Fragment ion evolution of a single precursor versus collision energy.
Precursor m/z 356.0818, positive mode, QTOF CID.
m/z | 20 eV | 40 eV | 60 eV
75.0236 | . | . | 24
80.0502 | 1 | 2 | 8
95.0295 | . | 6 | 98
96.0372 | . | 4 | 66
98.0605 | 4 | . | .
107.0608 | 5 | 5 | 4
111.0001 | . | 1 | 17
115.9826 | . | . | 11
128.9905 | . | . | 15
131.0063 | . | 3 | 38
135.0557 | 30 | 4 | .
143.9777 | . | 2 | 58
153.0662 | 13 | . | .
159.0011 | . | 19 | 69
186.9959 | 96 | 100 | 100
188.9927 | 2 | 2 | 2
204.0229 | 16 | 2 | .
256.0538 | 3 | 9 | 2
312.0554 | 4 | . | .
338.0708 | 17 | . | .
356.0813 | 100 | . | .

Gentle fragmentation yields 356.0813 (C15H16ClFN3O4+) as the main ion, while stronger fragmentation makes 186.9959 (C8H5ClFO2+) the main ion.
In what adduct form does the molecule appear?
[M+H]+
Determine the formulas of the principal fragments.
338.0708 C15H14ClFN3O3+; 204.0229 C8H8ClFNO2+; 186.9959 C8H5ClFO2+; 159.0011 C7H5ClFO+; 153.0662 C7H9N2O2+; 135.0557 C7H7N2O+; 131.0063 C6H5ClF+; 128.9905 C6H3ClF+
MolecularFormula:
C15H15ClFN3O4
Structure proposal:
COc1cc(Cl)c(F)c(C(=O)NC2COCC2Oc2cn[nH]c2)c1
